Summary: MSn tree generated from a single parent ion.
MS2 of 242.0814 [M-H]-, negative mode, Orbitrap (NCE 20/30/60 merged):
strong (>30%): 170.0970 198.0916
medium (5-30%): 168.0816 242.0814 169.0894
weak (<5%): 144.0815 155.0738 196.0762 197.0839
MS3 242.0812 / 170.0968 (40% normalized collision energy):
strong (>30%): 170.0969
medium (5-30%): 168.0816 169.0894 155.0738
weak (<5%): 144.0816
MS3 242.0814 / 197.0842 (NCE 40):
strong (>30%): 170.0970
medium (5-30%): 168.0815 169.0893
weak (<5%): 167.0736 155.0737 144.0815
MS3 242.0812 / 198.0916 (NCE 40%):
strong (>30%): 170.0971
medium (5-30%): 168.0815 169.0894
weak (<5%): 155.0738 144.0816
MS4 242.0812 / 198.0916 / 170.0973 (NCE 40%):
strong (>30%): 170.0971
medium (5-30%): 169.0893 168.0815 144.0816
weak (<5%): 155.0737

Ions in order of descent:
C14H12NO3-, minus C2O3 gives C12H12N-
C14H12NO3-, minus CHO2 gives C13H11NO-
C14H12NO3-, minus CO2 gives C13H12NO-, minus CO gives C12H12N-
Formula	C14H13NO3
Smiles	Cc1ccc(-n2cc(C(=O)O)ccc2=O)cc1C
